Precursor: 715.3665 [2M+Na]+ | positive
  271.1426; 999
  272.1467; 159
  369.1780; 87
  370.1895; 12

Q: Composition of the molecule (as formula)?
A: C19H26N2O4
Q: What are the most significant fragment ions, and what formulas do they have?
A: 369.1780 C19H26N2NaO4+; 271.1426 C14H20N2NaO2+
Q: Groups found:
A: carboxylic acid; amide; tertiary amine; benzene ring; piperazine
Q: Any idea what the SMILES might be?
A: N1(C(=O)COc2cc(C)cc(C)c2)CCN(C(C(=O)O)C2CC2)CC1
Q: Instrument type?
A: Bruker timsTOF Pro 2
Q: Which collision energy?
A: 60 eV
Q: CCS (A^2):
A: 271.6
